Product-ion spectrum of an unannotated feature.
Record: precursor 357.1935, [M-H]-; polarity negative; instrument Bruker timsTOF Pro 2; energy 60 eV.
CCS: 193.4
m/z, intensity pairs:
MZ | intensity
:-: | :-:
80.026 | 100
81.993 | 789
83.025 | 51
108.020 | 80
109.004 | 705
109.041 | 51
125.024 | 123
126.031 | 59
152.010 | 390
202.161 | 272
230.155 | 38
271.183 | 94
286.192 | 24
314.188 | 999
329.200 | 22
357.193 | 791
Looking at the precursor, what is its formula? C19H25N4O3-. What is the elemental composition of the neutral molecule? C19H26N4O3. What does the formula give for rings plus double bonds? 9. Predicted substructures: amide; piperidine; pyrimidine. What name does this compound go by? 5-amino-6-({spiro[adamantane-2,4'-piperidin]-1'-yl}carbonyl)-1,2,3,4-tetrahydropyrimidine-2,4-dione. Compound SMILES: Nc1c(C(=O)N2CCC3(CC2)C2CC4CC(C2)CC3C4)[nH]c(=O)[nH]c1=O.
